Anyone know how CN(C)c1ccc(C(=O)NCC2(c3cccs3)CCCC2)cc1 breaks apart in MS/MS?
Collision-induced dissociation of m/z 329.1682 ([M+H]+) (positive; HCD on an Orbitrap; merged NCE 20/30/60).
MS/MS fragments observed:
strong (>30%): 148.0752 [C9H10NO+]
medium (5-30%): 97.0103 [C5H5S+] 120.0804 [C8H10N+] 329.1681 [C19H25N2OS+]
